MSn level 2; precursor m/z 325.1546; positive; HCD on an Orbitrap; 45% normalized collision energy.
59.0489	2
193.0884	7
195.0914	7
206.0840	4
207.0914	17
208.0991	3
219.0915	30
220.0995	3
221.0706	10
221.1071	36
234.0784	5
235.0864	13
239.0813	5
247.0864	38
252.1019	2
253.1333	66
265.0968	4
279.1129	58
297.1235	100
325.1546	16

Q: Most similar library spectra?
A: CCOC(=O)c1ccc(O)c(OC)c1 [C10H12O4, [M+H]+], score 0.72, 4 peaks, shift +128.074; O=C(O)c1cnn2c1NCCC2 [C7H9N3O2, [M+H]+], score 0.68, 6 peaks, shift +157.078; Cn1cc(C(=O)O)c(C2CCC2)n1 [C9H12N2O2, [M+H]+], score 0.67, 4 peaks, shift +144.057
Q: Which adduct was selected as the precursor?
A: [M+H]+
Q: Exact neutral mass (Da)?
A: 324.1474
Q: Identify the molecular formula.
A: C19H20N2O3
Q: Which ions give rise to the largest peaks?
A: 297.1235 C17H17N2O3+, 279.1129 C17H15N2O2+, 253.1333 C16H17N2O+
Q: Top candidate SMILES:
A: CCOC(=O)c1cnc2c(ccc3ccccc32)c1NCCOC
